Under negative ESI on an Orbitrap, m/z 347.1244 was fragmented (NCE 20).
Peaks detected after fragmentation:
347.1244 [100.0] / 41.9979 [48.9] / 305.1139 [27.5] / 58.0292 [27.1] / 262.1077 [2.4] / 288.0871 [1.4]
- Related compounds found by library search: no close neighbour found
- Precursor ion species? [M-H]-
- Which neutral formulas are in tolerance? C17H20N2O6 (-1.3 ppm), C10H17FN8O5 (+3.1 ppm), C15H25ClF4S (+4.3 ppm), C10H26ClFN6S2 (-4.6 ppm); 41 CHNOPSFCl formulas within 5 ppm
- From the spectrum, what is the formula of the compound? C17H20N2O6
- Major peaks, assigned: 305.1139 C15H17N2O5-, 58.0292 C2H4NO-, 41.9979 CNO-
- What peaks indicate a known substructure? 41.9979 = cyanate
- Identify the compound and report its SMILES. C1(C)=C(C(=O)OC)C(c2ccc(OC)c(OC)c2)N(C(C)=O)C(=O)N1
